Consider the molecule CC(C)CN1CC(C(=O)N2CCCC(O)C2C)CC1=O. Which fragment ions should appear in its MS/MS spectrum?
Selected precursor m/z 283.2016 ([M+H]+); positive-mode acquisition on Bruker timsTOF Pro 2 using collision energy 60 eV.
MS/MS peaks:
70.064(5.4)
79.055(13.4) C6H7+
81.070(10.0) C6H9+
82.064(3.9) C5H8N+
84.045(11.1) C4H6NO+
86.097(27.9) C5H12N+
98.097(100.0) C6H12N+
100.042(4.6) C4H6NO2+
